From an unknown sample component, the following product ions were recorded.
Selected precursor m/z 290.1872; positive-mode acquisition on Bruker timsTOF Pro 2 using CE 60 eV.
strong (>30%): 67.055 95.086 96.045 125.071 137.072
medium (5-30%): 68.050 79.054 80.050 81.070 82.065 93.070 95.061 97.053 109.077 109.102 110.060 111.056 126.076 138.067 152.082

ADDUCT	[M+H]+
FORMULA	C16H23N3O2
SMILES	Cn1nc(O)c2c1CN(C(=O)CC1CC3CCC1C3)CC2
